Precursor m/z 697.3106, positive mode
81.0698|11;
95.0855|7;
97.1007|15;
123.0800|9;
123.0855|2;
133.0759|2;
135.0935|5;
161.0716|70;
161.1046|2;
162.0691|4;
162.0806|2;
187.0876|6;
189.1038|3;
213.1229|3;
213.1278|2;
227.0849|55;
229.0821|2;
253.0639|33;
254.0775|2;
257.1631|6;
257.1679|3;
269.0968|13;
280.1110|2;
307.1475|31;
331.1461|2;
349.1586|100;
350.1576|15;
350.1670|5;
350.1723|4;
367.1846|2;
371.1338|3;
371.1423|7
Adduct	[2M+H]+
Formula	C18H24N2O3S
Fragments	307.1475 C16H23N2O2S+, 253.0639 C11H13N2O3S+, 227.0849 C10H15N2O2S+, 161.0716 C9H9N2O+, 123.0800 C8H11O+, 97.1007 C7H13+, 95.0855 C7H11+, 81.0698 C6H9+
Name	2-(cyclohex-1-en-1-yl)-N-[3-(1,1-dioxo-1lambda6,2-thiazolidin-2-yl)-4-methylphenyl]acetamide
Smiles	C1C=C(CC(=O)Nc2ccc(C)c(N3CCCS3(=O)=O)c2)CCC1
Instrument	Bruker timsTOF Pro 2
Collision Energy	60 eV
Ccs	257.6
